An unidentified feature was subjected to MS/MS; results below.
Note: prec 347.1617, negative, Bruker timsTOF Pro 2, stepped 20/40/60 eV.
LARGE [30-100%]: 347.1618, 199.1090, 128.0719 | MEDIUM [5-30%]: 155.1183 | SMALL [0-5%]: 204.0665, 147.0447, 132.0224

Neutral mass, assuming [M-H]-: 347.1617 + 1.0073 = 348.1690 Da.
55 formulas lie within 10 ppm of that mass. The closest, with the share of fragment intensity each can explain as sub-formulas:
C18H24N2O5 +1.3 ppm, 100%
C13H25ClN6O3 +3.8 ppm, 100%
C16H21FN6O2 -5.8 ppm, 100%
Result: C18H24N2O5 (+1.3 ppm, RDBE 8). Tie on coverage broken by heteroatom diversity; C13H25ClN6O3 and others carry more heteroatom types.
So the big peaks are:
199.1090 C9H15N2O3-, loss of C9H8O2
155.1183 C8H15N2O-, loss of C10H8O4
132.0224 C8H4O2-, loss of C10H19N2O3
128.0719 C6H10NO2-, loss of C12H13NO3
Likely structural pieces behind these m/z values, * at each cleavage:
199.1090 *N(C)CC(=O)N1CCC(C(=O)O)CC1
155.1183 *C1CCN(C(=O)CN(*)C)CC1
132.0224 *Oc1ccccc1CC(*)=O
128.0719 *N1CCC(C(=O)O)CC1
Final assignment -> 1-{2-[2-(2-methoxyphenyl)-N-methylacetamido]acetyl}piperidine-4-carboxylic acid, C18H24N2O5, COc1ccccc1CC(=O)N(C)CC(=O)N1CCC(C(=O)O)CC1
